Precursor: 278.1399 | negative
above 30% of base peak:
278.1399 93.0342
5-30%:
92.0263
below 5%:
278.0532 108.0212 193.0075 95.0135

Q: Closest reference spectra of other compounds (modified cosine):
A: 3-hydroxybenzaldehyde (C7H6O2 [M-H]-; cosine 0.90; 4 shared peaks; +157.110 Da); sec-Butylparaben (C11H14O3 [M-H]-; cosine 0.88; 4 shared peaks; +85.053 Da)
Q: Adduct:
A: [M-H]-
Q: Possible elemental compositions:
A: C15H21NO4 (+0.4 ppm), C13H23F2NOS (+1.2 ppm), C9H22N5O3P (+4.1 ppm); 8 CHNOPSFCl formulas within 5 ppm
Q: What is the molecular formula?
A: C15H21NO4
Q: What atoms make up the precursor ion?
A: C15H20NO4-
Q: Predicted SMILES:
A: CCC1COCCN1CCOc1cccc(C(=O)O)c1
Q: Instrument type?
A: Orbitrap ID-X
Q: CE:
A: NCE 20/30/60 merged
